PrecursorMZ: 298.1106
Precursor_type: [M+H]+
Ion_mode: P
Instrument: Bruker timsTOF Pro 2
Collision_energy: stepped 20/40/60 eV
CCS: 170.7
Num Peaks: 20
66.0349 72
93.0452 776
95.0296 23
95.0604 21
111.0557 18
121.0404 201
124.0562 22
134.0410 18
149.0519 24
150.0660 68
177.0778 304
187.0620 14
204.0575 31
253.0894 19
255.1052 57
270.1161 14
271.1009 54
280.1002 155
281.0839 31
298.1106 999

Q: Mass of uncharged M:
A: 297.1026
Q: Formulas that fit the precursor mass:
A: C12H21F2NOS2 (+0.2 ppm), C15H12FN5O (+2.5 ppm), C10H18F2N3O3P (-6.9 ppm), C11H21Cl2N3O2 (+7.5 ppm), C12H18F3NO2S (+7.7 ppm); 33 CHNOPSFCl formulas within 10 ppm
Q: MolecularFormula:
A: C15H12FN5O
Q: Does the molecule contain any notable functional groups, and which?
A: amide, benzene ring, pyrazole, aryl fluoride
Q: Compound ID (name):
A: N-[1-(2-fluorophenyl)-1H-pyrazol-4-yl]-5-methylpyrazine-2-carboxamide
Q: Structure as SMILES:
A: c1(F)ccccc1-n1cc(NC(=O)c2cnc(C)cn2)cn1
